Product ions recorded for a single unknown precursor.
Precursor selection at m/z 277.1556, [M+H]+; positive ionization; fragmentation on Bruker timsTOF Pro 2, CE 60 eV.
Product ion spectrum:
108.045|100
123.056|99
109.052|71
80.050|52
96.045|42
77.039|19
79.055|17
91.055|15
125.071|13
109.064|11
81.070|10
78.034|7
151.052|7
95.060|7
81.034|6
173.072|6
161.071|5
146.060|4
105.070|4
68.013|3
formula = C15H20N2O3
smiles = O=C(NCc1cncc(O)c1)C1CC1C1CCOCC1
